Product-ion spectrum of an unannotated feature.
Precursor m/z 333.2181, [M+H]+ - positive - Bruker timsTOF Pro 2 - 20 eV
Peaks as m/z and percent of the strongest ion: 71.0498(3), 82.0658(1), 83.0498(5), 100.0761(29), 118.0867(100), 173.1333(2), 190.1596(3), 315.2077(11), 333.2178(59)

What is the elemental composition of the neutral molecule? C19H28N2O3
Structure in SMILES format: O=C(NCC1(O)CCOC1)NCC1(Cc2ccccc2)CCCC1
